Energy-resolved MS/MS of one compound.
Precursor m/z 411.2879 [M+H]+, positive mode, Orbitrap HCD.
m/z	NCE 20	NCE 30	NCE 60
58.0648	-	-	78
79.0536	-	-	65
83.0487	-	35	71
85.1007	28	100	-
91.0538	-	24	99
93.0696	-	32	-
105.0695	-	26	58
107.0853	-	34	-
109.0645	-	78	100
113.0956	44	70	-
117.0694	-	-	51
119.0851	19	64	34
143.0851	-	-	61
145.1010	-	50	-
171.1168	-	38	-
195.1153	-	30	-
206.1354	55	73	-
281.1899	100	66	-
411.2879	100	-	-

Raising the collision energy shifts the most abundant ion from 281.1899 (C20H25O+) to 109.0645 (C7H9O+).
Dominant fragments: 281.1899 C20H25O+, 171.1168 C13H15+, 145.1010 C11H13+, 143.0851 C11H11+, 119.0851 C9H11+, 117.0694 C9H9+, 113.0956 C7H13O+, 109.0645 C7H9O+
Neutral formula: C27H38O3
To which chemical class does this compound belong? Lipids and lipid-like molecules > Steroids and steroid derivatives > Steroid esters
Identify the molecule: norethisteroneenanthate
Molecular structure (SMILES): C#CC1(OC(=O)CCCCCC)CCC2C3CCC4=CC(=O)CCC4C3CCC21C
